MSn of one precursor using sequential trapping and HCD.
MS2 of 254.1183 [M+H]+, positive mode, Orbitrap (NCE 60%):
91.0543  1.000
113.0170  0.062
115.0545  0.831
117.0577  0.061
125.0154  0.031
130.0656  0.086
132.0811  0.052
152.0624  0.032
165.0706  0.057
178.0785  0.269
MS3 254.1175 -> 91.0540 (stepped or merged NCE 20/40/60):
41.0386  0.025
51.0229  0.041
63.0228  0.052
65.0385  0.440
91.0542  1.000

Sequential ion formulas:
C16H16NO2+ -(C9H9NO2)-> C7H7+
Formula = C16H15NO2
Smiles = O=C1NC(C(c2ccccc2)c2ccccc2)CO1
